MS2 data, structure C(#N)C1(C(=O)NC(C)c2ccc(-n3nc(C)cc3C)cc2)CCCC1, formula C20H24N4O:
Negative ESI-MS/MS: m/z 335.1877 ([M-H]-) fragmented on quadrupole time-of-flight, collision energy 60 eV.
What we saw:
strong (>30%): 92.052
medium (5-30%): 66.035 94.067
